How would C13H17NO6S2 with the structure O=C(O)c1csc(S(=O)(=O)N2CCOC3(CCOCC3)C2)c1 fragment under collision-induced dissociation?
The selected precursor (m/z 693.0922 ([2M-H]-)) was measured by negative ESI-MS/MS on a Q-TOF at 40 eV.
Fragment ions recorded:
mz:80.980 | i:14; mz:220.065 | i:100; mz:238.090 | i:5
mz:302.053 | i:16
Collision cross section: 245.9
